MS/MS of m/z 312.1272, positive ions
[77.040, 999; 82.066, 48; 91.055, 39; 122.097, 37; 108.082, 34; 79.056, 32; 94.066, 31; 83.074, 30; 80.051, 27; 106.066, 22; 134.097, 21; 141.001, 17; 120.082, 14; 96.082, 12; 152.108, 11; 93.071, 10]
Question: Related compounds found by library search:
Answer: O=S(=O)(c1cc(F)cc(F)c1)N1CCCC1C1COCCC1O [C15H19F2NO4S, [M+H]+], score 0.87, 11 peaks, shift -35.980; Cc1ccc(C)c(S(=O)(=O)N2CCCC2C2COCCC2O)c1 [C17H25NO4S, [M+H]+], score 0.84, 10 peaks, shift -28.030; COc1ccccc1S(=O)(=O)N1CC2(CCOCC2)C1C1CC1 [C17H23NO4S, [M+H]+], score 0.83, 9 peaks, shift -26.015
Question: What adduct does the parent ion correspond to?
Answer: [M+H]+
Question: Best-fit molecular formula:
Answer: C15H21NO4S
Question: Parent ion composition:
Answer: C15H22NO4S+
Question: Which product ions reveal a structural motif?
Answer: 77.040 = phenyl
Question: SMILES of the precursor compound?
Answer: O=S(=O)(c1ccccc1)N1CCCC1C1COCCC1O
Question: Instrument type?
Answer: Bruker timsTOF Pro 2
Question: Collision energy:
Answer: 60 eV
Question: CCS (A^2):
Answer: 164.0
